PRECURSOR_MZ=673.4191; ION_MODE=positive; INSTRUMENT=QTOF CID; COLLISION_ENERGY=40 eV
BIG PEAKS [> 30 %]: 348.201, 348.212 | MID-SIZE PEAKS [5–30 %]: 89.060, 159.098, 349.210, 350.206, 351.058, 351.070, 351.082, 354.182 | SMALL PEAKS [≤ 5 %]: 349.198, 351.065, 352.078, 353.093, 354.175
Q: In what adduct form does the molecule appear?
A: [2M+Na]+
Q: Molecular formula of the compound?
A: C20H27N3O
